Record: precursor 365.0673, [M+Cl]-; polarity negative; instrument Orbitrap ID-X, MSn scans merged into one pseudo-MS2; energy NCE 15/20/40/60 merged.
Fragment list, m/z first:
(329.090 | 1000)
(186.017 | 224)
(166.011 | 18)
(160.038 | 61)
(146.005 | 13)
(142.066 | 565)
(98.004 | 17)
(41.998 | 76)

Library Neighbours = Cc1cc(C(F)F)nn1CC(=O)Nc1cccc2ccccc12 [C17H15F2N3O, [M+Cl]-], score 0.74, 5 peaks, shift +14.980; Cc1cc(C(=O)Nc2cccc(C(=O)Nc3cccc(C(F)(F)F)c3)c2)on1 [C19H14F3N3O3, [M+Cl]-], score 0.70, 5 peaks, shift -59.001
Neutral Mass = 330.0980
Formula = C18H13F3N2O
Fragments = 329.090 C18H12F3N2O-, 186.017 C8H3F3NO-, 142.066 C10H8N-
Diagnostic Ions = 41.998 = cyanate
Smiles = c1(C(F)(F)F)ccc(NC(=O)c2cc3ccccc3nc2C)cc1
